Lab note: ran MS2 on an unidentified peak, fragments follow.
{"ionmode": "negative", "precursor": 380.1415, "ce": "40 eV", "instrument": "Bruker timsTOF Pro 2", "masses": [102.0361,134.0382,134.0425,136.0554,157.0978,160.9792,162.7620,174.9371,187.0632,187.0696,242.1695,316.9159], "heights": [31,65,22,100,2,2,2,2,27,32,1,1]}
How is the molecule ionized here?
[M-H]-
MolecularFormula:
C21H20FN3O3
SMILES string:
O=C(O)C(c1ccc(F)cc1)N1CCC(c2nc(-c3ccccc3)no2)CC1
